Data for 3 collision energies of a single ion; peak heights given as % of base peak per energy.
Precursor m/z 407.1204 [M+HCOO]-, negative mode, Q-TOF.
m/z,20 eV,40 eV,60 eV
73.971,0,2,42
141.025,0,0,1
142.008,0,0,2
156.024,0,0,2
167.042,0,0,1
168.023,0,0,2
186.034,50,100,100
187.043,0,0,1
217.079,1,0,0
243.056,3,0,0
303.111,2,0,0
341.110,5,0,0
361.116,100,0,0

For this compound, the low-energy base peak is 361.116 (C14H19F2N4O3S-) and the high-energy base peak is 186.034 (C6H8N3O2S-).
{"fragments": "361.116 C14H19F2N4O3S-; 186.034 C6H8N3O2S-", "formula": "C14H20F2N4O3S", "smiles": "O=C(COc1nsnc1N1CCOCC1)NCC1CCCC1(F)F"}
